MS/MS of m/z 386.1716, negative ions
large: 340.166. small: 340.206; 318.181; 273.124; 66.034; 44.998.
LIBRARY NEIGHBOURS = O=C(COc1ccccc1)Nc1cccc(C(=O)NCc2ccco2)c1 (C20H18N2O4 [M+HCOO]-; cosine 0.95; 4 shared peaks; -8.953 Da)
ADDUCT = [M+HCOO]-
NEUTRAL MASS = 341.1739
CANDIDATE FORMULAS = C15H27F3NO2P (+0.7 ppm), C19H23N3O3 (-1.6 ppm), C19H26ClF2N (+3.6 ppm), C14H26F3N3OS (-4.3 ppm); 21 CHNOPSFCl formulas within 5 ppm
FORMULA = C19H23N3O3
NEUTRAL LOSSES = CH2O2 (formic acid from the adduct) to 340.166
RDBE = 10
SMILES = CNC(=O)c1cccc(NC(=O)CC2(n3cccc3)CCOCC2)c1
INSTRUMENT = Orbitrap ID-X
COLLISION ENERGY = 20% (normalized)
